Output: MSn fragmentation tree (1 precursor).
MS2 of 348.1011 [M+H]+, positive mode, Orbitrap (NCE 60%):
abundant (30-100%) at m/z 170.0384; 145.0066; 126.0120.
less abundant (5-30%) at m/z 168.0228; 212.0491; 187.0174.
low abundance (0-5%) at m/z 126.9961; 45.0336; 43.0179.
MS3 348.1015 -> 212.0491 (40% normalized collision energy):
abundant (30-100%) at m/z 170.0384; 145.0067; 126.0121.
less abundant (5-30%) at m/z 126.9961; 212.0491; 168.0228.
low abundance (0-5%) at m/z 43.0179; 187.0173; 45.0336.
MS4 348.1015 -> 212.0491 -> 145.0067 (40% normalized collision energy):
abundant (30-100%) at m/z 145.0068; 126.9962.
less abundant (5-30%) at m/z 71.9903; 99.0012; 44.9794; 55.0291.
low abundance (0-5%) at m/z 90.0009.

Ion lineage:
C16H18N3O4S+ -(C8H8O2)-> C8H10N3O2S+
formula: C16H17N3O4S
smiles: COc1ccc2c(c1)OCCN(C(=O)c1csc(NC(C)=O)n1)C2
